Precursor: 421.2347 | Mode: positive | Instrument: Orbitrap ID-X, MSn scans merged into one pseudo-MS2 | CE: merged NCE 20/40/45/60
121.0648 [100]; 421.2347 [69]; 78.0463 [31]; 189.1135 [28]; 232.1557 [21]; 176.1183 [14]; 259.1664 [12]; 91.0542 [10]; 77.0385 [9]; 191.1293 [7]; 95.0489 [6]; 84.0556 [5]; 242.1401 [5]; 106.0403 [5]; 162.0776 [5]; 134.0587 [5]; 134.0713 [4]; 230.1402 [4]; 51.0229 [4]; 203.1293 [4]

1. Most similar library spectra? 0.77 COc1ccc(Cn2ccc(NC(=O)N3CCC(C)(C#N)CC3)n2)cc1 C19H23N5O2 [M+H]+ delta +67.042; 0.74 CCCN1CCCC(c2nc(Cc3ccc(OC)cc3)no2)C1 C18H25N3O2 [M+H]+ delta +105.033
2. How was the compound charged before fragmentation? [M+H]+
3. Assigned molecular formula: C23H28N6O2
4. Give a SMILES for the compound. COc1ccc(CCC(=O)Nc2cnn(-c3ncncc3N3CCC(C)CC3)c2)cc1
5. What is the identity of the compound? 3-(4-METHOXYPHENYL)-N-{1-[5-(4-METHYLPIPERIDIN-1-YL)PYRIMIDIN-4-YL]-1H-PYRAZOL-4-YL}PROPANAMIDE
